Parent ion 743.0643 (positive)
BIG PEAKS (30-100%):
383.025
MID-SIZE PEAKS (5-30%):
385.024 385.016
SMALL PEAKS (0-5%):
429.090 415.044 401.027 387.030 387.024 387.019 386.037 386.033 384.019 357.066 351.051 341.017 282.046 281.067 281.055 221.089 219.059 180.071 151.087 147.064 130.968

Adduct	[2M+Na]+
Formula	C14H17ClN2O3S2
Rdbe	7
Smiles	CCN(CC)S(=O)(=O)c1ccc(=O)n(Cc2ccc(Cl)s2)c1
Instrument	Bruker timsTOF Pro 2
Collision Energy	40 eV
Ccs	262.3
